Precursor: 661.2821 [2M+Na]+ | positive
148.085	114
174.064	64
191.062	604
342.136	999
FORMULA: C15H21N5OS
FRAGMENTS: 342.136 C15H21N5NaOS+, 191.062 C8H12N2NaS+, 174.064 C7H9N3NaO+, 148.085 C6H11N3Na+
SMILES: c1cc(NC(=O)Nc2nc3c(s2)CCC3(C)C)nn1C(C)C
INSTRUMENT: Bruker timsTOF Pro 2
COLLISION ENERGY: 40 eV
CCS: 266.6
